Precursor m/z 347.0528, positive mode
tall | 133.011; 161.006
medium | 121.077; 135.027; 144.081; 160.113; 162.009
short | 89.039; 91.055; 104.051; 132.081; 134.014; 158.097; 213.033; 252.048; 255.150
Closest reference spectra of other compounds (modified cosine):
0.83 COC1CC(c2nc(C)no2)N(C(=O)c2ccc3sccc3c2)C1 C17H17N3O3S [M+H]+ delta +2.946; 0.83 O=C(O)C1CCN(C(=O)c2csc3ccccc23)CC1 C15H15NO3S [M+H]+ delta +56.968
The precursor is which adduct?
[M+H]+
Enter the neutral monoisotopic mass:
346.0446
Give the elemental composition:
C16H14N2O3S2
Formula, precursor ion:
C16H15N2O3S2+
Assign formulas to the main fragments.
161.006 C9H5OS+; 135.027 C8H7S+; 133.011 C8H5S+
Structure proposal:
CNS(=O)(=O)c1ccc(NC(=O)c2ccc3sccc3c2)cc1
MS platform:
Bruker timsTOF Pro 2
Collision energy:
40 eV
Collision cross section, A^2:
187.5
